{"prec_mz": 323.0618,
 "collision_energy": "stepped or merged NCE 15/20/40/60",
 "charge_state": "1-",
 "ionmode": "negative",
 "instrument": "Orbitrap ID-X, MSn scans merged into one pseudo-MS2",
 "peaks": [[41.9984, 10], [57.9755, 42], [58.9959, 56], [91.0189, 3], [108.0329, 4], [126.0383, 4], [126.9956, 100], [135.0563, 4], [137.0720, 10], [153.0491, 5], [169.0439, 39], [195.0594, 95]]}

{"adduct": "[M-H]-", "formula": "C15H17ClN2O2S", "diagnostic_ions": "41.9984 = cyanate", "smiles": "C(CC)c1cc(=O)nc(SCCOc2ccc(Cl)cc2)[nH]1"}
